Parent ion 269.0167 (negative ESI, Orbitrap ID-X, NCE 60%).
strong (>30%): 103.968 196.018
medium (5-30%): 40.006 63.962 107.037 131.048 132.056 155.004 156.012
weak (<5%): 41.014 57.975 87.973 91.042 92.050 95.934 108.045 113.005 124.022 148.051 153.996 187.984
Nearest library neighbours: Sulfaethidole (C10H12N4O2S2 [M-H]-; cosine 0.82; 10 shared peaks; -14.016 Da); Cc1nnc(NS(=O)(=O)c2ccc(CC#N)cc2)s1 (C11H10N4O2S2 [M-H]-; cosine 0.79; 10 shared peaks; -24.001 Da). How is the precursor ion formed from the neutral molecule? [M-H]-. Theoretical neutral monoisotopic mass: 270.0245. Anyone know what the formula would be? C9H10N4O2S2. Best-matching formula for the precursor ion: C9H9N4O2S2-. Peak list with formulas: 156.012 C6H6NO2S-, 113.005 C3H3N3S-, 92.050 C6H6N-, 63.962 O2S-. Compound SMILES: Cc1nnc(NS(=O)(=O)c2ccc(N)cc2)s1. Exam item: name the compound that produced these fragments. sulfamethizole.
